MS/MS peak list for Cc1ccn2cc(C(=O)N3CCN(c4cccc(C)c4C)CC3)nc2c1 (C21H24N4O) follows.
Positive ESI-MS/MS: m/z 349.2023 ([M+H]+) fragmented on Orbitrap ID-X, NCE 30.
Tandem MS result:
pic 159.0556 intensité 2 C9H7N2O+
pic 202.0976 intensité 100 C11H12N3O+
pic 228.1134 intensité 10 C13H14N3O+
pic 306.1605 intensité 16 C19H20N3O+
pic 331.1919 intensité 4 C21H23N4+
pic 349.2023 intensité 25 C21H25N4O+
